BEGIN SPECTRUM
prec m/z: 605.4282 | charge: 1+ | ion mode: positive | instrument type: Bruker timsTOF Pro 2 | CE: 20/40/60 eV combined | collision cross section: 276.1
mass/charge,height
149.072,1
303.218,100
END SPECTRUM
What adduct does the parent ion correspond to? [2M+H]+
Which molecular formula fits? C17H26N4O
Major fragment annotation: 303.218 C17H27N4O+
In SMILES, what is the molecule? O=C(C1CCCc2nccn21)N1CCN(C2CCCC2)CC1
